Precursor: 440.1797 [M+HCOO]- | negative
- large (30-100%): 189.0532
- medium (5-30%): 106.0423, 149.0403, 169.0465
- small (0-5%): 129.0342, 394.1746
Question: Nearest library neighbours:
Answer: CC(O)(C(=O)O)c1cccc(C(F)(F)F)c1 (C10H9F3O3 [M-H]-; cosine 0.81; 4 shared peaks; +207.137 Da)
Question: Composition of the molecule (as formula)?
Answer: C20H24F3N3O2
Question: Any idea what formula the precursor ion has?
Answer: C21H25F3N3O4-
Question: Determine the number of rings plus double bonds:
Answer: 9
Question: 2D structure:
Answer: CC(C)n1ncc2c1C(NC(=O)Cc1cccc(OCC(F)(F)F)c1)CCC2
Question: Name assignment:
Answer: N-[1-(propan-2-yl)-4,5,6,7-tetrahydro-1H-indazol-7-yl]-2-[3-(2,2,2-trifluoroethoxy)phenyl]acetamide
Question: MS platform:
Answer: Bruker timsTOF Pro 2
Question: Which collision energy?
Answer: 40 eV
Question: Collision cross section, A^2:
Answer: 197.1
